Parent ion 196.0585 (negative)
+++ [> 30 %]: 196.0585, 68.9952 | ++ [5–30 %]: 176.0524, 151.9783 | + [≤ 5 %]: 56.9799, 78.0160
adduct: [M-H]-
neutral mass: 197.0664
candidate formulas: C5H15N3OS2 (+0.6 ppm), C10H9F2NO (+2.8 ppm), C7H10F3NO2 (-3.0 ppm)
formula: C7H10F3NO2
fragments: 176.0524 C7H8F2NO2-; 78.0160 C2H2F2N-; 68.9952 CF3-
smiles: C1CN(CC(F)(F)F)CC1C(=O)O
instrument: Orbitrap ID-X, MSn scans merged into one pseudo-MS2
collision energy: NCE 20/30/40/60 merged
